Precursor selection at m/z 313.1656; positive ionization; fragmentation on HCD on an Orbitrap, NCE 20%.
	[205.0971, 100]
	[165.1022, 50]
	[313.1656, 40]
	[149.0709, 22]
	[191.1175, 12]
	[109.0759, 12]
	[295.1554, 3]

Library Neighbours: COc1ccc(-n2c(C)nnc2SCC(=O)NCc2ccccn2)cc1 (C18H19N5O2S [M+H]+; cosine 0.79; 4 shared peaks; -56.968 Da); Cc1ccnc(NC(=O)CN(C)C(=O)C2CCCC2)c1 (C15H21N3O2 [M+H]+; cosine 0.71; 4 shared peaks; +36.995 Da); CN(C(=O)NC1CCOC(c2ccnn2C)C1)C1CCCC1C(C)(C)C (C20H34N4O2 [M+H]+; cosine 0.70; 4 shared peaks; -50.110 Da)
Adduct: [M+H]+
Candidate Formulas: C17H28OS2 (+0.5 ppm), C17H20N4O2 (-1.0 ppm), C12H23F3N4S (-3.9 ppm), C11H26Cl2N6 (-4.1 ppm); 17 CHNOPSFCl formulas within 5 ppm
Formula: C17H20N4O2
Fragments: 205.0971 C11H13N2O2+; 191.1175 C11H15N2O+; 165.1022 C9H13N2O+; 149.0709 C8H9N2O+; 109.0759 C6H9N2+
Groups: amide; methoxy; pyridine; pyrazole
Smiles: COc1cnc2c(c1)CCCN2C(=O)C1CC1c1ccnn1C
